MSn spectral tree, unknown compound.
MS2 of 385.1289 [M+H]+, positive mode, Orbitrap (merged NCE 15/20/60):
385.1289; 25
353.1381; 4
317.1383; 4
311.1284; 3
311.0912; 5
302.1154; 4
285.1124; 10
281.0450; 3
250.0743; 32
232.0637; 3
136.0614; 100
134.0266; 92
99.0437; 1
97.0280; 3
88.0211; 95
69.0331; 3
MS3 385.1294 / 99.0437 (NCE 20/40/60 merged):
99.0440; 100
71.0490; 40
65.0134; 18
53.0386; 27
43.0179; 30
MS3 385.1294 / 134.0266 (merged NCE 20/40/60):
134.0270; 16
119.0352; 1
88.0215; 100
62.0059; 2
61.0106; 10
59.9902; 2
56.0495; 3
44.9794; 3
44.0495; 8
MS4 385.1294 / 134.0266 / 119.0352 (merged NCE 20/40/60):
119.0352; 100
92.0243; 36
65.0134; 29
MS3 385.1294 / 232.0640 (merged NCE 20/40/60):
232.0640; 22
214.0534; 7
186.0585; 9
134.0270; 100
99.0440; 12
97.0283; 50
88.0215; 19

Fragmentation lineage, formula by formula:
C14H21N6O5S+, minus C9H14N6O3S gives C5H7O2+
C14H21N6O5S+, minus C10H13N5O3 gives C4H8NO2S+
C14H21N6O5S+, minus C5H7N5O gives C9H14NO4S+
{"formula": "C14H20N6O5S", "np_class": "Carbohydrates; Nucleosides", "smiles": "Nc1ncnc2c1ncn2C1OC(CSCCC(N)C(=O)O)C(O)C1O", "name": "S-adenosylhomocysteine"}
